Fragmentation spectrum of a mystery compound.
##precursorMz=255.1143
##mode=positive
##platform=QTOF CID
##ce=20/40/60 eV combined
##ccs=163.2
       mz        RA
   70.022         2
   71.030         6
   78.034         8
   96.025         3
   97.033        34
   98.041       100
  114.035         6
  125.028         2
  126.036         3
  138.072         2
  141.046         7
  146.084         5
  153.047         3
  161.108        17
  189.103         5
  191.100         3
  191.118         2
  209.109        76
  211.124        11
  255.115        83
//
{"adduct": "[M+H]+", "formula": "C12H15FN2O3", "smiles": "CCC(C)C(NC(=O)c1ccncc1F)C(=O)O", "name": "(2S,3S)-2-[(3-fluoropyridin-4-yl)formamido]-3-methylpentanoic acid"}
